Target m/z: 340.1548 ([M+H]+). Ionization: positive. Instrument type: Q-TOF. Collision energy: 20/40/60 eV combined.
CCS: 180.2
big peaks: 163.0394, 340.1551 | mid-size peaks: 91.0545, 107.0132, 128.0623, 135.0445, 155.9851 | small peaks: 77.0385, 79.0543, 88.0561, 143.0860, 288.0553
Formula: C20H21NO4
Fragments: 163.0394 C9H7O3+, 135.0445 C8H7O2+, 128.0623 C10H8+, 107.0132 C6H3O2+, 91.0545 C7H7+
Smiles: O=C(c1ccc2c(c1)OCCO2)N1CC(O)C(Cc2ccccc2)C1
